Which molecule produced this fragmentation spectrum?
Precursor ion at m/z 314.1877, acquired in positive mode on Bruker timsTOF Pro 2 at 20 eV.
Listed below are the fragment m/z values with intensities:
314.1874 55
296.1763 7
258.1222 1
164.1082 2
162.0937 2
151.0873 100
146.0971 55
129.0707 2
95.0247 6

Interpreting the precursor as [M+H]+ gives M = 314.1877 - 1.0073, i.e. 313.1804 Da.
Within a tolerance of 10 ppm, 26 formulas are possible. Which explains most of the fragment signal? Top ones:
C15H24FN3O3 +0.8 ppm, 94%
C18H23N3O2 +4.5 ppm, 98%
C13H24ClN7 +7.2 ppm, 93%
C11H20FN9O +9.4 ppm, 98%
Rather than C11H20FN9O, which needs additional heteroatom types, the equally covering C18H23N3O2 is selected (+4.5 ppm, RDBE 9).
Assigned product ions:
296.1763 C18H22N3O+, loss of water (H2O)
151.0873 C8H11N2O+, loss of C10H13NO
146.0971 C10H12N+, loss of C8H12N2O2
95.0247 C4H3N2O+, loss of C14H21NO
Fragments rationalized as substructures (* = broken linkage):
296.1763 *CC1c2ccccc2CCN1C(=O)c1cnn(CC(C)C)c1
151.0873 *C(=O)c1cnn(CC(C)C)c1
146.0971 *CC1c2ccccc2CCN1*
95.0247 *C(=O)c1cnn(*)c1
Final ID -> CC(C)Cn1cc(C(=O)N2CCc3ccccc3C2CO)cn1 | C18H23N3O2
